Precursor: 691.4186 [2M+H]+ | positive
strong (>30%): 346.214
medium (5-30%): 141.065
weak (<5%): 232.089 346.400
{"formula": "C19H27N3O3", "groups": "amide; lactam; secondary amine; benzene ring; piperazine; morpholine", "smiles": "Cc1ccc(C)c(C2CN(C(=O)CN3CCNCC3=O)C(C)CO2)c1", "instrument": "Bruker timsTOF Pro 2", "collision_energy": "20 eV", "ccs": "267.5"}
